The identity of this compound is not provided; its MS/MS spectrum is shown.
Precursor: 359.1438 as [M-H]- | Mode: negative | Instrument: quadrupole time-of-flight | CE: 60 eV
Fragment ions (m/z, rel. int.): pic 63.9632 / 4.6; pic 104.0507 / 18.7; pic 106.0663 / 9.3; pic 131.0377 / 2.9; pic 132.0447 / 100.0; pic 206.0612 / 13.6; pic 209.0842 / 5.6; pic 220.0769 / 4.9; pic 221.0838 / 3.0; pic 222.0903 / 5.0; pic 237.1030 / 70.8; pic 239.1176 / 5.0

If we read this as [M-H]-, the neutral should be 359.1438 + 1.0073 = 360.1511 Da.
Mass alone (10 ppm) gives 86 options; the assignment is C19H24N2O3S, error +0.9 ppm, RDBE 9.
Sub-formulas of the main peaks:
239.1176 C15H15N2O-, loss of C4H8O2S
237.1030 C15H13N2O-, loss of C4H10O2S
209.0842 C14H11NO-, loss of C5H12NO2S
206.0612 C14H8NO-, loss of C5H15NO2S
132.0447 C8H6NO-, loss of C11H17NO2S
106.0663 C7H8N-, loss of C12H15NO3S
104.0507 C7H6N-, loss of C12H17NO3S
Fragmentation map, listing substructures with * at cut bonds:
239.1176 *Cc1cccc(NC(=O)c2cccc(CN)c2)c1
237.1030 *Cc1cccc(NC(=O)c2cccc(CN)c2)c1
132.0447 *C(=O)c1cccc(CN)c1
106.0663 *c1cccc(CN)c1
Identity: 3-(aminomethyl)-N-{3-[(2-methylpropane-2-sulfonyl)methyl]phenyl}benzamide, C19H24N2O3S, structure CC(C)(C)S(=O)(=O)Cc1cccc(NC(=O)c2cccc(CN)c2)c1.
